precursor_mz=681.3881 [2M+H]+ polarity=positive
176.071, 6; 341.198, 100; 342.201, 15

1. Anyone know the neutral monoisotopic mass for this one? 340.1899
2. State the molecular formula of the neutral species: C19H24N4O2
3. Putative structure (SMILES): Cn1cc(C2CCCN(C(=O)c3cc(=O)[nH]c4c3CCCC4)C2)cn1
4. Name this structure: 4-[3-(1-methyl-1H-pyrazol-4-yl)piperidine-1-carbonyl]-1,2,5,6,7,8-hexahydroquinolin-2-one
5. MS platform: Bruker timsTOF Pro 2
6. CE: stepped 20/40/60 eV
7. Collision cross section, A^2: 250.8
